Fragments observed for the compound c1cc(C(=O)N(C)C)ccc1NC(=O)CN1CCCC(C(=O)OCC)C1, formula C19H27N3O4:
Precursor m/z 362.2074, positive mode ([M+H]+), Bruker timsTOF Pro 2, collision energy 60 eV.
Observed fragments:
STRONG, above 30% of base peak at m/z 142.0871 [C7H12NO2+],99.0444 [C5H7O2+],170.1184 [C9H16NO2+].
MEDIUM, 5-30% at m/z 124.0763 [C7H10NO+],127.0759 [C7H11O2+],96.0810 [C6H10N+],71.0492 [C4H7O+],81.0336 [C5H5O+],114.0916 [C6H12NO+],84.0810 [C5H10N+].
WEAK, below 5% at m/z 98.0967 [C6H12N+],94.0653 [C6H8N+],177.1030 [C10H13N2O+],70.0653 [C4H8N+],67.0544 [C5H7+].
Collision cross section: 200.5
